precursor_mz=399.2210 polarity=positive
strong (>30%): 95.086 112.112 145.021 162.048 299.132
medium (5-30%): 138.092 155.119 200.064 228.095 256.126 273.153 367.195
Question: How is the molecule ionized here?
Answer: [M+H]+
Question: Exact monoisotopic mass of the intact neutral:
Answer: 398.2129
Question: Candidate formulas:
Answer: C19H28F2N4O3 (+1.9 ppm), C14H26F4N8O (-7.1 ppm), C16H30ClF3N6 (-8.9 ppm); 71 CHNOPSFCl formulas within 10 ppm
Question: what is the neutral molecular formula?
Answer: C19H28F2N4O3
Question: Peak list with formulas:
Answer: 299.132 C13H17F2N4O2+, 162.048 C5H6F2N3O+, 145.021 C5H3F2N2O+, 112.112 C7H14N+, 95.086 C7H11+
Question: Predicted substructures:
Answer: amide; methoxy; piperidine; pyrazole
Question: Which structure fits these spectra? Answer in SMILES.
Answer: CCC1CN(C(=O)CC2(OC)CCC2)CCC1NC(=O)c1cc(C(F)F)[nH]n1
Question: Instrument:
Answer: Bruker timsTOF Pro 2
Question: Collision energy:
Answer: 40 eV
Question: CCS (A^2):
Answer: 198.0
